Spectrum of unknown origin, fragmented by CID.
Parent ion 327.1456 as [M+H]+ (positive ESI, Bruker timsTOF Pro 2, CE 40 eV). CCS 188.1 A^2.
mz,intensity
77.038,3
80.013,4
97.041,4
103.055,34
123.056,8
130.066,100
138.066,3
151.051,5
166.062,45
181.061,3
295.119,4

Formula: C17H18N4O3
What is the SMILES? COCCn1nc(C(=O)NC(C)c2ccc(C#N)cc2)ccc1=O
